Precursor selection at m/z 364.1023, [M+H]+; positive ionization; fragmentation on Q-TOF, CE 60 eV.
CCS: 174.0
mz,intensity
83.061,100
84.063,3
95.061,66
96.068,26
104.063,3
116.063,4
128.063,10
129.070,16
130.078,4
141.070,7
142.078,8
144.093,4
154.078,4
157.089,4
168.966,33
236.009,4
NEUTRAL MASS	363.0946
FORMULA	C17H22BrN3O
SMILES	Cn1cncc1CNCC1(c2cccc(Br)c2)CCOCC1
NAME	{[4-(3-bromophenyl)oxan-4-yl]methyl}[(1-methyl-1H-imidazol-5-yl)methyl]amine
